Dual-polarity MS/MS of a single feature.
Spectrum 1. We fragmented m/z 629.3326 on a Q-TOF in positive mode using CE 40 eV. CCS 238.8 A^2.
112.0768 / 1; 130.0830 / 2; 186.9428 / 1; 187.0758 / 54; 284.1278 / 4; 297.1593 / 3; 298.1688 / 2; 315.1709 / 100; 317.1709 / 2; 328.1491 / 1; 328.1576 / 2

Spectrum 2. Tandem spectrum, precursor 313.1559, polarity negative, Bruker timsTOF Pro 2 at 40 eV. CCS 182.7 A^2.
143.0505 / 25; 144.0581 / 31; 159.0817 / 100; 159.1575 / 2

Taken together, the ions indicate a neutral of 314.1627 from 629.3326 as [2M+H]+; 314.1632 from 313.1559 as [M-H]-.
Q: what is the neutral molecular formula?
C18H22N2O3
Peak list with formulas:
from the [M-H]- precursor, 159.0817 C11H11O-; 144.0581 C10H8O-; 143.0505 C10H7O-
Give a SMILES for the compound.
CC(C)c1ccc2occ(C(=O)NC3CCC(=O)N(C)C3)c2c1
